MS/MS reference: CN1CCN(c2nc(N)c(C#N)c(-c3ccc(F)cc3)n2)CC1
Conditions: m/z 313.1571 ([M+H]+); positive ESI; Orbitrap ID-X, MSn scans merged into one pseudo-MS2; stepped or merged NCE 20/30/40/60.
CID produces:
#1 313.157|19 C16H18FN6+
#2 256.099|100 C13H11FN5+
#3 229.089|6 C12H10FN4+
#4 213.057|3 C11H6FN4+
#5 189.046|8
#6 188.062|8 C10H7FN3+
#7 171.035|9 C10H4FN2+
#8 122.040|8
#9 69.045|6 C3H5N2+
#10 67.029|8
#11 58.065|3 C3H8N+
#12 44.050|4 C2H6N+
